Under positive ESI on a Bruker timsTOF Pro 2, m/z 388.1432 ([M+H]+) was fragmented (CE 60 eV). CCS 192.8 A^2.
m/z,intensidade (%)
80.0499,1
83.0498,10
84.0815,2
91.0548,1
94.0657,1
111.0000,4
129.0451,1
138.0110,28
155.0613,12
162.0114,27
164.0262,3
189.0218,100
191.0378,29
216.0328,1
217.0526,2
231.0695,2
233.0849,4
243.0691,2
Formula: C20H22ClN3O3
Smiles: CC1(C)CN(C(=O)c2ccnc(-c3ccc(Cl)cc3)n2)CC2(CCOC2)O1
Name: 9-[2-(4-chlorophenyl)pyrimidine-4-carbonyl]-7,7-dimethyl-2,6-dioxa-9-azaspiro[4.5]decane
